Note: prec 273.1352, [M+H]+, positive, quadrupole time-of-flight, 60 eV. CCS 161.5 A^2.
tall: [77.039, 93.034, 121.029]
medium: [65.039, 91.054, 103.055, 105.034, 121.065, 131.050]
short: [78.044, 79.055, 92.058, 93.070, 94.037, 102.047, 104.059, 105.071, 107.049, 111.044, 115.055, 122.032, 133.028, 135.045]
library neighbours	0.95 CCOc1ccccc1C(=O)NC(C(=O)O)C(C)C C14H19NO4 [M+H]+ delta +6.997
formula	C14H16N4O2
fragments	121.029 C7H5O2+, 93.034 C6H5O+, 77.039 C6H5+
diagnostic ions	105.034 = benzoyl; 77.039 = phenyl
smiles	C1C(n2ccnn2)CN1C(=O)c1ccccc1OCC
